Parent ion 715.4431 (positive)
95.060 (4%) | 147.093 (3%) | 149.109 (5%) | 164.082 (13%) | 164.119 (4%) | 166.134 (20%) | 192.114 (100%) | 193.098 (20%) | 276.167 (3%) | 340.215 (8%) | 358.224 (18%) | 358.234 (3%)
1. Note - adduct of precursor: [2M+H]+
2. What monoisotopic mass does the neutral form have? 357.2165
3. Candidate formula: C19H27N5O2
4. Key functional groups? amide, piperidine, pyrazole
5. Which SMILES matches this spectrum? N1(C(=O)C2CCCOC2c2cnn(C)c2)CCC(c2ccnn2C)CC1
6. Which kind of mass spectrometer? Bruker timsTOF Pro 2
7. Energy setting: 60 eV
8. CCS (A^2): 253.1
